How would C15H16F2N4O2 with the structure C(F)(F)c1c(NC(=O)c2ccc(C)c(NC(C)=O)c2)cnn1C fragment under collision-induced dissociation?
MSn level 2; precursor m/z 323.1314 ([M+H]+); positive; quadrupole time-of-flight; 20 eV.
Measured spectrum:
over 30%: 176.0709 / 241.1091 / 283.1195 / 303.1264
CCS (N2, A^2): 249.0
